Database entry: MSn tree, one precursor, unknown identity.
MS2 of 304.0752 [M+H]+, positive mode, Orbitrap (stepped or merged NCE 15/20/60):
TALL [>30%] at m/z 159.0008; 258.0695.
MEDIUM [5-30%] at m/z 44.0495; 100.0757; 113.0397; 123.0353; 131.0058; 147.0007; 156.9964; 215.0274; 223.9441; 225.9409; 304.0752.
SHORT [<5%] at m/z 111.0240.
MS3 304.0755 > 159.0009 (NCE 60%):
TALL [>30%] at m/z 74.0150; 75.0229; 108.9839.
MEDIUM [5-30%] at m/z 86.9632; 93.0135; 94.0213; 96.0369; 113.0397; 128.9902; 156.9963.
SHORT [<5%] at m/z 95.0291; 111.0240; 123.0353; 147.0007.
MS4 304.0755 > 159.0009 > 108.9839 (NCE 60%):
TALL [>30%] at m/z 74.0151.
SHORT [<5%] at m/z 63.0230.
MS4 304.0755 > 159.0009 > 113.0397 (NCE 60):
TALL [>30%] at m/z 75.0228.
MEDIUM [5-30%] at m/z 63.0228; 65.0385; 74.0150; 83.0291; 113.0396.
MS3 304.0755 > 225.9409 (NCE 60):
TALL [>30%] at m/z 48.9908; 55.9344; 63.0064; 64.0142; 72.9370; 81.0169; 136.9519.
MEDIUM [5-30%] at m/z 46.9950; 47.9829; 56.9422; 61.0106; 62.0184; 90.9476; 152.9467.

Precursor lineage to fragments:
C13H16ClFNO4+ -(C6H11NO3)-> C7H5ClFO+ -(CH3FO)-> C6H2Cl+
1. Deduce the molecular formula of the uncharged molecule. C13H15ClFNO4
2. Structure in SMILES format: CN(CCCC(=O)O)C(=O)COc1ccc(F)cc1Cl
